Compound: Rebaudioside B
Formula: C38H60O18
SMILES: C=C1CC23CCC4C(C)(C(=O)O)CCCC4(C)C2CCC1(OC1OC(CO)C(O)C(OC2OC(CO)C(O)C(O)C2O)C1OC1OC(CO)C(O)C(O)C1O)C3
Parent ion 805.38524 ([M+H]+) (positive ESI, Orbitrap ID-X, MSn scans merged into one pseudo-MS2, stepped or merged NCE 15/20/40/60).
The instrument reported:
325.11289 100 C12H21O10+
319.22676 23 C20H31O3+
163.06003 42 C6H11O5+
145.04941 79 C6H9O4+
127.03882 15 C6H7O3+
97.02826 17 C5H5O2+
85.02824 66 C4H5O2+
69.03332 14 C4H5O+
